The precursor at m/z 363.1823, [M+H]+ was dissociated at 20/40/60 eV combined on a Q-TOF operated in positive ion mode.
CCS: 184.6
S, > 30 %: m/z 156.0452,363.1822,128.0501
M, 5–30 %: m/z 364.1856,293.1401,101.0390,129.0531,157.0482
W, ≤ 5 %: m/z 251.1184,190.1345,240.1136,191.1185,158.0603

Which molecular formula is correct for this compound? C21H22N4O2. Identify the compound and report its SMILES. c1cccc2ncc(C(=O)N3CCC4CCC43c3nnc(C(C)C)o3)cc12.
